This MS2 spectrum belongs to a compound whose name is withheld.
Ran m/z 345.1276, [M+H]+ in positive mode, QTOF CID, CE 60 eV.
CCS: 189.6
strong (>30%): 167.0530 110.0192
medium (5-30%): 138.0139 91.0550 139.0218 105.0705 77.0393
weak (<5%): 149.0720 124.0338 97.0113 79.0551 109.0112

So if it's [M+H]+, the molecule itself is 345.1276 - 1.0073 = 344.1203 Da.
Within 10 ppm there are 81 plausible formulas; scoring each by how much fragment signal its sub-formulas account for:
C11H20N8OS2 +0.5 ppm, 98%
C15H21FN2O4S -0.8 ppm, 98%
C18H20N2O3S +2.5 ppm, 98%
C14H24F3O2PS +4.8 ppm, 98%
Tie-break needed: C18H20N2O3S = C11H20N8OS2 on fragment coverage. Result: C18H20N2O3S (+2.5 ppm, RDBE 10).
MS2 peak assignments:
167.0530 C9H11OS+, loss of C9H10N2O2
139.0218 C7H7OS+, loss of C11H14N2O2
138.0139 C7H6OS+, loss of C11H15N2O2
110.0192 C6H6S+, loss of C12H15N2O3
105.0705 C8H9+, loss of C10H12N2O3S
91.0550 C7H7+, loss of C11H14N2O3S
77.0393 C6H5+, loss of C12H16N2O3S; phenyl
Everything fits CCCc1cc(C(=O)Nc2ccc3c(c2)NC(=O)C(C)O3)sc1C, a C18H20N2O3S molecule.
